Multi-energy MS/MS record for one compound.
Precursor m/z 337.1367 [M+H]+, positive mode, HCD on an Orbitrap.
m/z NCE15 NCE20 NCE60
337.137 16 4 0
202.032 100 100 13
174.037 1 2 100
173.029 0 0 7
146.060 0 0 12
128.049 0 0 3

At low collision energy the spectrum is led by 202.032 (C11H8NOS+); at high energy, 174.037 (C10H8NS+) takes over.
{"fragments": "202.032 C11H8NOS+, 174.037 C10H8NS+, 146.060 C9H8NO+", "formula": "C20H20N2OS", "smiles": "Cc1cc(C)c(NC(=O)CSc2nccc3ccccc23)c(C)c1", "name": "2-(1-isoquinolinylsulfanyl)-N-mesitylacetamide"}
